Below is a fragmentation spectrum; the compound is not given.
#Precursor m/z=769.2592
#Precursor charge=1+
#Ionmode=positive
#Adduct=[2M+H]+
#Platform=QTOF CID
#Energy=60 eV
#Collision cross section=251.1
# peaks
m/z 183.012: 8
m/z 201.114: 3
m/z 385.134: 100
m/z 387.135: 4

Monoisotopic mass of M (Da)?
384.1256
Deduce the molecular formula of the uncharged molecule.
C19H20N4O3S
Which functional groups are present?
amide; sulfone; benzene ring; pyridine; piperidine
Structure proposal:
c1cc(C(=O)N2CCC(c3nnc4ccccn34)CC2)ccc1S(C)(=O)=O
Record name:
1-(4-methanesulfonylbenzoyl)-4-{[1,2,4]triazolo[4,3-a]pyridin-3-yl}piperidine
